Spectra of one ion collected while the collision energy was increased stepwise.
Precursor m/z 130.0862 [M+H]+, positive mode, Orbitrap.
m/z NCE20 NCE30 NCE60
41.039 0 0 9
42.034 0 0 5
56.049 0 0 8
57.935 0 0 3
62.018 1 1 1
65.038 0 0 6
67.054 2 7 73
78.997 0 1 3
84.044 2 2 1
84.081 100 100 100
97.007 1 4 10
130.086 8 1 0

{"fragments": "84.081 C5H10N+, 67.054 C5H7+", "formula": "C6H11NO2", "np_class": "Amino acids and Peptides / Small peptides / Aminoacids", "smiles": "C(=O)(O)C1(N)CCCC1", "name": "cycloleucine"}
